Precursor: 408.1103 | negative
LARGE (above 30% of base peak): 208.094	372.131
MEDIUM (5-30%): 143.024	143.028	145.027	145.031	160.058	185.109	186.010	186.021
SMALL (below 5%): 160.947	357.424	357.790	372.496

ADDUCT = [M+Cl]-
CANDIDATE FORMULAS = C17H19F4N3O2 (-1.2 ppm), C16H24ClN3O5 (+1.2 ppm), C20H18F3N3O (+1.9 ppm), C14H29ClNO6P (-3.2 ppm), C15H21F2N5O2S (+6.7 ppm); 87 CHNOPSFCl formulas within 10 ppm
FORMULA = C20H18F3N3O
FRAGMENTS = 372.131 C20H17F3N3O-, 208.094 C12H12F2N-, 145.027 C7H4F3-
SMILES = N#Cc1ccc(NC(=O)N2CCCCC2c2cccc(C(F)(F)F)c2)cc1
INSTRUMENT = Bruker timsTOF Pro 2
COLLISION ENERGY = 40 eV
CCS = 281.4
